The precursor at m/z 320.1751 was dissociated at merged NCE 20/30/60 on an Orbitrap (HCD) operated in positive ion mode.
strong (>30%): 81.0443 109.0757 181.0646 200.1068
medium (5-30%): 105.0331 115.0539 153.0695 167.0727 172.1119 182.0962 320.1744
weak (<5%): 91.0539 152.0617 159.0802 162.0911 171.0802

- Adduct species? [M+H]+
- Possible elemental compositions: C20H21N3O (-2.0 ppm), C15H21F4N3 (+2.1 ppm), C13H18FN9 (+2.8 ppm), C12H23ClFN7 (-2.9 ppm); 10 CHNOPSFCl formulas within 5 ppm
- Elemental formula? C20H21N3O
- Label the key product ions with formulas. 181.0646 C13H9O+; 153.0695 C12H9+; 109.0757 C6H9N2+; 105.0331 C7H5O+; 81.0443 C4H5N2+
- What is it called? N-[(1-ethyl-1H-pyrazol-4-yl)methyl]-N-methylbiphenyl-4-carboxamide
- Molecular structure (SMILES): CCn1cc(CN(C)C(=O)c2ccc(-c3ccccc3)cc2)cn1
